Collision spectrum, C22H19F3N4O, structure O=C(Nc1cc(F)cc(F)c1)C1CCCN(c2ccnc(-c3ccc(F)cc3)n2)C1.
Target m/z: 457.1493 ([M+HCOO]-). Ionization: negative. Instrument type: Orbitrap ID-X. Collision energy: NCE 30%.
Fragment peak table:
mass/charge,rel_int
128.0310,15.3
270.1040,7.2
327.0517,2.6
411.1439,100.0
